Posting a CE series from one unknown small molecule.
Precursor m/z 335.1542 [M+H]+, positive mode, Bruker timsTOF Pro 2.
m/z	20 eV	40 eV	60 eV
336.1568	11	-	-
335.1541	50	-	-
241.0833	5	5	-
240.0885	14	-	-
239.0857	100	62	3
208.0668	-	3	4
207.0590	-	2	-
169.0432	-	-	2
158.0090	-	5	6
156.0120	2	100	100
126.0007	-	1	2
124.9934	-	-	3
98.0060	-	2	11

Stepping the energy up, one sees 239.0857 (C11H15N2O2S+) lose its lead to 156.0120 (C6H6NO2S+).
Question: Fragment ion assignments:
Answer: 239.0857 C11H15N2O2S+, 156.0120 C6H6NO2S+, 98.0060 C4H4NS+
Question: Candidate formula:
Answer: C16H22N4O2S
Question: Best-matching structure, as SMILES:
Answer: COCc1nc(C(=O)N2CCCC2Cn2nc(C)cc2C)cs1
Question: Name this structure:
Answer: 4-{2-[(3,5-dimethyl-1H-pyrazol-1-yl)methyl]pyrrolidine-1-carbonyl}-2-(methoxymethyl)-1,3-thiazole
